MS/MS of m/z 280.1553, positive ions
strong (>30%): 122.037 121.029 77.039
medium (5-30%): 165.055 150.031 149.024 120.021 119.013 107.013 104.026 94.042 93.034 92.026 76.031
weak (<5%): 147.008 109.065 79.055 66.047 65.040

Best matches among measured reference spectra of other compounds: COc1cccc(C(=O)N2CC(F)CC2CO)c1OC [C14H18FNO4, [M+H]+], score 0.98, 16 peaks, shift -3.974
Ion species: [M+H]+
Theoretical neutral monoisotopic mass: 279.1471
Which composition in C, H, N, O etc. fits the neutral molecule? C15H21NO4
Deduce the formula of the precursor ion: C15H22NO4+
Which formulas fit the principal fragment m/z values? 122.037 C7H6O2+; 121.029 C7H5O2+; 120.021 C7H4O2+; 107.013 C6H3O2+; 94.042 C6H6O+; 93.034 C6H5O+; 92.026 C6H4O+; 77.039 C6H5+
Class-specific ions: 77.039 = phenyl
Write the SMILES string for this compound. COc1cccc(C(=O)N2CCOCC(C)C2)c1OC
Assigned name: 4-(2,3-dimethoxybenzoyl)-6-methyl-1,4-oxazepane
Which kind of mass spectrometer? Bruker timsTOF Pro 2
Which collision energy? 60 eV
